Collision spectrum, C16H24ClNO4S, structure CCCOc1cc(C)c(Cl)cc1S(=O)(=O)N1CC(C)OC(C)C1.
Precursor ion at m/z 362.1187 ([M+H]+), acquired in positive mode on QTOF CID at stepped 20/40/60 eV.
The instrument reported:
strong (>30%): 98.097 115.099 116.107 160.983 188.978 320.072 362.119
